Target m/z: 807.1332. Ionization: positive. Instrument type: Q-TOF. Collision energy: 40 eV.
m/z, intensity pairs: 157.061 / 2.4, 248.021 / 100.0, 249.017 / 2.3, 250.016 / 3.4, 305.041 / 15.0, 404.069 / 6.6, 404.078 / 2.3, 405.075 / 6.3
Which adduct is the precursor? [2M+H]+
Formula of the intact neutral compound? C16H16F3N3O2S2
SMILES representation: O=C(CNC(=O)c1c(-n2cccc2)sc2c1CCSC2)NCC(F)(F)F
Any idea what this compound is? 2-{[2-(1H-pyrrol-1-yl)-4H,5H,7H-thieno[2,3-c]thiopyran-3-yl]formamido}-N-(2,2,2-trifluoroethyl)acetamide
